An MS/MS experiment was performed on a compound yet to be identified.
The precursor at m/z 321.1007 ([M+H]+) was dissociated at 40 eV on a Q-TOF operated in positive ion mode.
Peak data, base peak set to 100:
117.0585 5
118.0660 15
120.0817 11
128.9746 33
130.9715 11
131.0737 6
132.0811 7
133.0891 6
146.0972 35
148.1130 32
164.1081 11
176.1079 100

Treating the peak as [M+H]+ leaves a neutral of 321.1007 - 1.0073 = 320.0934 Da.
Elemental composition C16H17ClN2O3 (+2.0 ppm, RDBE 9), picked from 75 formulas within 10 ppm.
Major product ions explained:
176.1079 C11H14NO+, loss of C5H4ClNO2
164.1081 C10H14NO+, loss of C6H4ClNO2
148.1130 C10H14N+, loss of C6H4ClNO3
146.0972 C10H12N+, loss of C6H6ClNO3
133.0891 C9H11N+, loss of C7H7ClNO3
132.0811 C9H10N+, loss of C7H8ClNO3
128.9746 C5H2ClO2+, loss of C11H16N2O
120.0817 C8H10N+, loss of C8H8ClNO3
118.0660 C8H8N+, loss of C8H10ClNO3
Assign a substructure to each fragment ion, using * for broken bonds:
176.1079 *Cc1ccccc1N1CCOCC1
164.1081 *c1ccccc1N1CCOCC1
128.9746 *C(=O)c1ccc(Cl)o1
Structure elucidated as O=C(NCc1ccccc1N1CCOCC1)c1ccc(Cl)o1; its formula is C16H17ClN2O3.
